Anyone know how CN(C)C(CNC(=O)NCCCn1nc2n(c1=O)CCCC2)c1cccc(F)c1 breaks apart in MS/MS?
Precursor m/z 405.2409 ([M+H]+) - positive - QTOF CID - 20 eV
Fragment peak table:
Abundant, 30-100%:
197.141; 405.241 [C20H30FN6O2+]
Less abundant, 5-30%:
209.109 [C11H14FN2O+]; 360.184 [C18H23FN5O2+]
Low abundance, 0-5%:
180.114; 183.130 [C10H16FN2+]; 223.119 [C10H15N4O2+]
